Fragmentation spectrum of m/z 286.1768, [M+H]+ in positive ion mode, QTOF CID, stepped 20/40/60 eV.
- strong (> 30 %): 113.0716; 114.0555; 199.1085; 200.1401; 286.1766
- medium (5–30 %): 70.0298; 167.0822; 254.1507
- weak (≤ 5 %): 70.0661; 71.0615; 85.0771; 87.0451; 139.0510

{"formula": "C13H23N3O4", "groups": "amide; methoxy; urea; piperazine; morpholine", "smiles": "COCCC(=O)N1CCN(C(=O)N2CCOCC2)CC1"}
